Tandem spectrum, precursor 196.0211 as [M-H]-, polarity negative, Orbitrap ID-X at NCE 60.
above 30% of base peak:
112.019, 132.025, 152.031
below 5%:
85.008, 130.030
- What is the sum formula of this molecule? C9H5F2NO2
- Give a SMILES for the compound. O=C(O)c1cc2c(F)c(F)ccc2[nH]1
- Name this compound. 4,5-DIFLUORO-1H-INDOLE-2-CARBOXYLIC ACID
